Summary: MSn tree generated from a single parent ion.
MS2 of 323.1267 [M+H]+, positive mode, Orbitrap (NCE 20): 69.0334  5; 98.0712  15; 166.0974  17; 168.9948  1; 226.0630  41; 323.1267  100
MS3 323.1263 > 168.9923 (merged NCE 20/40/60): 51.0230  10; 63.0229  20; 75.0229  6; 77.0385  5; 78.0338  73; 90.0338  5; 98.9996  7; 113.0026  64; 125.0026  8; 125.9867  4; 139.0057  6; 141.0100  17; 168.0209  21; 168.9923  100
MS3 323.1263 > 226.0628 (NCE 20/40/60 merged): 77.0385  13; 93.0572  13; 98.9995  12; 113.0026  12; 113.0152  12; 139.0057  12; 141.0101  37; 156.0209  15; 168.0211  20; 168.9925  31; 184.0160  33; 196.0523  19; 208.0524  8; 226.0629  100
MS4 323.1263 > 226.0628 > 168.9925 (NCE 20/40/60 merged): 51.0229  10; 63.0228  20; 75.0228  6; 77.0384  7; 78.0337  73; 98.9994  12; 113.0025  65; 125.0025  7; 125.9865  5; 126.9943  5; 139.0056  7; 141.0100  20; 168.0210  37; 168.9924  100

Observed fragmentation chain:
C15H20ClN4O2+ -(C8H16N3)-> C7H4ClNO2+
C15H20ClN4O2+ -(C4H7N3)-> C11H13ClNO2+ -(C4H9)-> C7H4ClNO2+
FORMULA: C15H19ClN4O2
SMILES: COc1ccc(Cl)cc1NC(=O)C(C)Cn1nc(C)nc1C
